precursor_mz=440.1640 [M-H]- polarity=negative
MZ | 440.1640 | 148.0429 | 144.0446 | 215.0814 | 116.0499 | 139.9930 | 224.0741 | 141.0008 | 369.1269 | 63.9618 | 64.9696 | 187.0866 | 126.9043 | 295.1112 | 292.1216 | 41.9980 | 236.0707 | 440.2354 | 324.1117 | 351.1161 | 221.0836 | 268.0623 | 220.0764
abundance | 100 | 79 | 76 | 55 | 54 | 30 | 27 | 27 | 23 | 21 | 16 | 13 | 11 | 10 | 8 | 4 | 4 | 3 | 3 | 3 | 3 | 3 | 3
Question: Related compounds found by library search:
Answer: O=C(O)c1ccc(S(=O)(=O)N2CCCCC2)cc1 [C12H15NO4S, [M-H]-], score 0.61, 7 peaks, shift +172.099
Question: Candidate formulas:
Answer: C24H20FN7O (-0.1 ppm), C23H27N3O4S (-2.2 ppm), C20H28ClF4NO3 (+4.3 ppm); 92 CHNOPSFCl formulas within 5 ppm
Question: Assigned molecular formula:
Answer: C23H27N3O4S
Question: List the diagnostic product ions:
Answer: 41.9980 = cyanate
Question: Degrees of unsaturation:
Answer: 12
Question: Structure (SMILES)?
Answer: CCNC(=O)C1Cc2ccccc2N1C(=O)c1ccc(S(=O)(=O)N2CCCCC2)cc1
Question: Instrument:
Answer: Orbitrap ID-X
Question: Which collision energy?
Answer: merged NCE 20/45/60
